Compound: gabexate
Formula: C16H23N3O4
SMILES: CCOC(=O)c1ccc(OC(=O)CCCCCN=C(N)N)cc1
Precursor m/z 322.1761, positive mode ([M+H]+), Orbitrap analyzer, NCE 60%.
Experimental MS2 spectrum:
ProductMz,Intensity,annotation
41.0386,9,C3H5+
43.0290,11,CH3N2+
55.0542,16,C4H7+
60.0555,10,CH6N3+
69.0697,100,C5H9+
79.0541,33,C6H7+
85.0395,15,
95.0490,38,C6H7O+
96.0806,57,C6H10N+
114.0913,31,
121.0284,44,C7H5O2+
139.0391,14,C7H7O3+
